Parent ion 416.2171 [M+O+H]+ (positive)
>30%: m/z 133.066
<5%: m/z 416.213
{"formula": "C22H29N3O4", "smiles": "CCOC1(c2nc(C3CCCO3)no2)CCN(Cc2ccc3c(c2)CCO3)CC1", "instrument": "Bruker timsTOF Pro 2", "collision_energy": "20 eV", "ccs": "209.5"}
